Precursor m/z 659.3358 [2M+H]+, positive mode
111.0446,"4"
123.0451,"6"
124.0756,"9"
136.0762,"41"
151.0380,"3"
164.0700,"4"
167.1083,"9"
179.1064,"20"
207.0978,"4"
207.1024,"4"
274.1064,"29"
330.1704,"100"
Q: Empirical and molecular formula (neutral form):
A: C19H23NO4
Q: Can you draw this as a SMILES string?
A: c1(OC)ccc(NC(=O)COc2cccc(OCC(C)C)c2)cc1
Q: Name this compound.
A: N-(4-methoxyphenyl)-2-[3-(2-methylpropoxy)phenoxy]acetamide
Q: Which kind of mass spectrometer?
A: Bruker timsTOF Pro 2
Q: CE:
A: 40 eV
Q: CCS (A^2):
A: 269.2
